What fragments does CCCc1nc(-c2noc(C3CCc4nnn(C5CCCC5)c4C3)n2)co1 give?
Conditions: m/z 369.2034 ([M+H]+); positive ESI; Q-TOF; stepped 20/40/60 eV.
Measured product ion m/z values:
#1 67.0545 91 (C5H7+)
#2 77.0387 109
#3 83.0243 76 (C3H3N2O+)
#4 93.0575 38 (C6H7N+)
#5 94.0656 595 (C6H8N+)
#6 122.0678 252
#7 133.0766 38 (C8H9N2+)
#8 137.0714 141
#9 150.0670 54 (C7H8N3O+)
#10 152.0825 369 (C7H10N3O+)
#11 176.0836 42 (C9H10N3O+)
#12 178.0617 61 (C8H8N3O2+)
#13 203.0935 39
#14 273.1352 96
#15 301.1415 276 (C14H17N6O2+)
#16 369.2046 999 (C19H25N6O2+)
CCS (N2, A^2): 189.8
